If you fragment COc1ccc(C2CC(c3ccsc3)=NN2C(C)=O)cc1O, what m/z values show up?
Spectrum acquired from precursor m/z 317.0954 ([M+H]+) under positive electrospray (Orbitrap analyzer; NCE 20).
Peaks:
mass/charge: 317.0953; 275.0849; 243.0473; 193.0431; 151.0324
Relative intensity: 25; 25; 10; 10; 100
label: C16H17N2O3S+; C14H15N2O2S+; C14H11O2S+; C9H9N2OS+; C7H7N2S+
